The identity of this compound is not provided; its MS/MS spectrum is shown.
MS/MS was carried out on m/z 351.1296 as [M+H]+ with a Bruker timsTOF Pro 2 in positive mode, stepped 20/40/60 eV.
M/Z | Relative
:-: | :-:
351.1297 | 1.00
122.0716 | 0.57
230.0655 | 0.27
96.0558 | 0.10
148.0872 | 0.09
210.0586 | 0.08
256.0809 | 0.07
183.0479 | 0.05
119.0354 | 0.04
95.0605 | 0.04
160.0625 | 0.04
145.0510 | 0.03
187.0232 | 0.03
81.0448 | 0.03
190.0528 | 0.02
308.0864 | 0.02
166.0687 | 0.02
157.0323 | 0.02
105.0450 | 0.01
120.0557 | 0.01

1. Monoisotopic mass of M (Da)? 350.1215
2. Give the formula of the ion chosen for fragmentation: C14H14F3N8+
3. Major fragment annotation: 256.0809 C10H9F3N5+; 230.0655 C8H7F3N5+; 210.0586 C8H6F2N5+; 160.0625 C7H6N5+; 148.0872 C8H10N3+; 122.0716 C6H8N3+; 119.0354 C5H3N4+; 96.0558 C4H6N3+
4. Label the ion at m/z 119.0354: C5H3N4+
5. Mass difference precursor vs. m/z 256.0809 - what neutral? C4H5N3
6. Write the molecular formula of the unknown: C14H13F3N8
7. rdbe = 11
8. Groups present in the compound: piperazine; imidazole; pyrimidine; trifluoromethyl
9. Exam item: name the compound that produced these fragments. 6-[4-(pyridazin-3-yl)piperazin-1-yl]-2-(trifluoromethyl)-9H-purine
10. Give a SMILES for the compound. FC(F)(F)c1nc(N2CCN(c3cccnn3)CC2)c2nc[nH]c2n1
